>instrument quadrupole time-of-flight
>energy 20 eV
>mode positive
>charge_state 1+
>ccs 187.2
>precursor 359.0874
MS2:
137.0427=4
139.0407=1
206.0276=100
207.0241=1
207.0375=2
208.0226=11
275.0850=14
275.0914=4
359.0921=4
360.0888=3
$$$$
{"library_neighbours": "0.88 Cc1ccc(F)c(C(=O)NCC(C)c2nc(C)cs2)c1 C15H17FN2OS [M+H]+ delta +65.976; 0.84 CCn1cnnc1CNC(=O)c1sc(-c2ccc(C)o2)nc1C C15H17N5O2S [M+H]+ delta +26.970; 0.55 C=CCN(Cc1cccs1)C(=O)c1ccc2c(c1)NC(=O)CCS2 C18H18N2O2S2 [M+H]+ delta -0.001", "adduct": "[M+H]+", "candidate_formulas": "C18H18N2O2S2 (-2.4 ppm), C10H12ClFN10O2 (-4.5 ppm), C20H16ClFO3 (+8.2 ppm); 131 CHNOPSFCl formulas within 10 ppm", "formula": "C18H18N2O2S2", "precursor_ion": "C18H19N2O2S2+", "fragments": "275.0850 C14H15N2O2S+; 208.0226 C13H6NS+; 206.0276 C10H8NO2S+", "smiles": "O=C1CCSc2ccc(C(=O)N3CCCC3c3cccs3)cc2N1", "name": "7-[2-(thiophen-2-yl)pyrrolidine-1-carbonyl]-2,3,4,5-tetrahydro-1,5-benzothiazepin-4-one"}
